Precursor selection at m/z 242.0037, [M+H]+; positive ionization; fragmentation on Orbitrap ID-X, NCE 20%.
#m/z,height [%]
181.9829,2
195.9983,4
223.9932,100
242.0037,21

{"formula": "C10H8ClNO2S", "fragments": "223.9932 C10H7ClNOS+; 195.9983 C9H7ClNS+", "groups": "carboxylic acid; benzene ring; thiazole; aryl chloride", "smiles": "O=C(O)CCc1nc2cc(Cl)ccc2s1"}
